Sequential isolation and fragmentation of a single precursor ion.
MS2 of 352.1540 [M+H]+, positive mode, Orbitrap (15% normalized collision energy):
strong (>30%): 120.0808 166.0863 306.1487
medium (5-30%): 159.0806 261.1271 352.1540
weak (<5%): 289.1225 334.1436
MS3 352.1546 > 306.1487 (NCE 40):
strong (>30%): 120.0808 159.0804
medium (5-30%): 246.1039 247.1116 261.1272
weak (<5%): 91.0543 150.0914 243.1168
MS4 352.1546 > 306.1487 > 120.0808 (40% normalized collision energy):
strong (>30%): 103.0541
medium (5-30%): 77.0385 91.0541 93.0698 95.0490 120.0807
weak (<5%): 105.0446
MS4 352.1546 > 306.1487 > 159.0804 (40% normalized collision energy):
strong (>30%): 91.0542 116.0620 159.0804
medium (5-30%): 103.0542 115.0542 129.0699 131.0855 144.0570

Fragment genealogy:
C21H22NO4+ -(CH2O2)-> C20H20NO2+ -(C12H10O2)-> C8H10N+
C21H22NO4+ -(CH2O2)-> C20H20NO2+ -(C9H9NO)-> C11H11O+
From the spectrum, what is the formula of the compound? C21H21NO4
Annotated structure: Cc1cc2occ(CC(=O)NC(Cc3ccccc3)C(=O)O)c2cc1C
